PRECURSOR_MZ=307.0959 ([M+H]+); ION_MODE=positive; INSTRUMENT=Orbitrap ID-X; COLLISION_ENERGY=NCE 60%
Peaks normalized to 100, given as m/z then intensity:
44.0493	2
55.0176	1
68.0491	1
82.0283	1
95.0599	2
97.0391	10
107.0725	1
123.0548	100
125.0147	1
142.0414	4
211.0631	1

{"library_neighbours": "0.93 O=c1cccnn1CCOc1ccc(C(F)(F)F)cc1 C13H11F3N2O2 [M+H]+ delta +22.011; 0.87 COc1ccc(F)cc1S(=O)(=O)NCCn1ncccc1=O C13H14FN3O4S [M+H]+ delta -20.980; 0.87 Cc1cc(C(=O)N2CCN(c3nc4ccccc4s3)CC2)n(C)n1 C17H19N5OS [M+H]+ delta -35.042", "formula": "C14H15ClN4O2", "rdbe": "9", "smiles": "Cc1c(Cl)cccc1NC(=O)NCCn1ncccc1=O"}
